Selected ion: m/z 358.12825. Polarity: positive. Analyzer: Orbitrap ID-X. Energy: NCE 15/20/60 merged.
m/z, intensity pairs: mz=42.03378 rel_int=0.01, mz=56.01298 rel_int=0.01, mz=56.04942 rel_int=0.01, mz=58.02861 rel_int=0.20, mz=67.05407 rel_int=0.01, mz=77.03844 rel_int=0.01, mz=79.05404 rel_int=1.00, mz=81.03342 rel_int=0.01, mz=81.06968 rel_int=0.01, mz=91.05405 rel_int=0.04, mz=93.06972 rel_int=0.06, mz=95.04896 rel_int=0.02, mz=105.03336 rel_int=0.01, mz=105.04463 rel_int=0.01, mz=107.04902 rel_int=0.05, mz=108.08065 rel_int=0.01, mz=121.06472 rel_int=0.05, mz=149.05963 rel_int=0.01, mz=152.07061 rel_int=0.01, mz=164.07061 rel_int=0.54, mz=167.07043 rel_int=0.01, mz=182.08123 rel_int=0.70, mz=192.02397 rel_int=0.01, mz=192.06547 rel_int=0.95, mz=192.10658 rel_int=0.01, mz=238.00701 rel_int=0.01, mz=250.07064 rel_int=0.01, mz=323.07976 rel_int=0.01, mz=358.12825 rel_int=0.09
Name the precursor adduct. [M+H]+
Deduce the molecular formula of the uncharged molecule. C19H19NO6
Compound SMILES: COc1ccc(C(=O)COC(=O)CN2C(=O)C3CC=CCC3C2=O)cc1
